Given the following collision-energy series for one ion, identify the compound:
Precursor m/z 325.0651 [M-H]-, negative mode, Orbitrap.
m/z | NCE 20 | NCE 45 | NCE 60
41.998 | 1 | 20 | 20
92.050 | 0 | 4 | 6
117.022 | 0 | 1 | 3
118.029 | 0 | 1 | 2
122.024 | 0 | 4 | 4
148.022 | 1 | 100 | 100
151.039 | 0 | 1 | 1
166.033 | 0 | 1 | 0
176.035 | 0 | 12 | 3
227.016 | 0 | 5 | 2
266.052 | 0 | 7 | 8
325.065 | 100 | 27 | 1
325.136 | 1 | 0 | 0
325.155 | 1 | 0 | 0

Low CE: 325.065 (C17H13N2O3S-) most intense. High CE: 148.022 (C8H6NS-) most intense.
FORMULA	C17H14N2O3S
SMILES	COC(=O)c1ccc(NC(=O)c2ccc3nc(C)sc3c2)cc1
